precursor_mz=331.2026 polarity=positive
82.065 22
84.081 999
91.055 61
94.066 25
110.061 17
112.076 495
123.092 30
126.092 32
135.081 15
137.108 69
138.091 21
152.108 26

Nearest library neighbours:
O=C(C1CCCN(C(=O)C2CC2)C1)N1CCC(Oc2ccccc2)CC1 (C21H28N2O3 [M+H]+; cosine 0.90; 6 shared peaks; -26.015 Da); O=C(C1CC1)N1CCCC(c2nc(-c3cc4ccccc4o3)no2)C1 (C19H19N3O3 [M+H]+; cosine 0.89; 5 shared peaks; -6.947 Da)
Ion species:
[M+H]+
Possible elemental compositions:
C19H26N2O3 (+3.0 ppm), C17H23FN6 (-4.5 ppm), C15H30F3O2P (+5.4 ppm); 25 CHNOPSFCl formulas within 10 ppm
Formula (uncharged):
C19H26N2O3
Formula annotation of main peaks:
137.108 C8H13N2+, 112.076 C6H10NO+, 84.081 C5H10N+
Identify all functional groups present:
amide, benzene ring, piperidine
What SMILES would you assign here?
Cc1ccc(OCCNC(=O)C2CCCN(C(=O)C3CC3)C2)cc1
Which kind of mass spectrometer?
Bruker timsTOF Pro 2
Which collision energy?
60 eV
Collision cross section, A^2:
181.1
